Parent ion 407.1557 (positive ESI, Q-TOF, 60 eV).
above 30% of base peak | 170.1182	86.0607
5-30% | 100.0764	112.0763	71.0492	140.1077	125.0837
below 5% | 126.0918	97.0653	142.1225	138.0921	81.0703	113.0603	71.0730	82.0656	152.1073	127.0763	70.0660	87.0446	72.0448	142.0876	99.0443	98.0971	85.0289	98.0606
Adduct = [M+H]+
Neutral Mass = 406.1475
Precursor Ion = C19H24FN4O3S+
Fragments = 170.1182 C9H16NO2+; 100.0764 C5H10NO+; 86.0607 C4H8NO+
Diagnostic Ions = 100.0764 = methylene-morpholinium
Formula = C19H23FN4O3S
Rdbe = 10
Groups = amide; tertiary amine; benzene ring; morpholine; aryl fluoride
Smiles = O=C(NCc1ccc(F)cc1)c1nnc(CN2CCOC3(CCCOC3)C2)s1
